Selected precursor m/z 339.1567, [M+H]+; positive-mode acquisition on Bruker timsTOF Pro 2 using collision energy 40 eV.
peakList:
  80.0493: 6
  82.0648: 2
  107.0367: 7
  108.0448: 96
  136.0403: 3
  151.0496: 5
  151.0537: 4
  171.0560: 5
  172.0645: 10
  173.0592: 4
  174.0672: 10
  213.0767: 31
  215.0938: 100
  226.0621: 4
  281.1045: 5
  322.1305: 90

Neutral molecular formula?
C17H18N6O2
Elucidated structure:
Cc1cc(C)n(-c2ccc(NC(=O)c3cc(C(N)=O)cn3C)cn2)n1
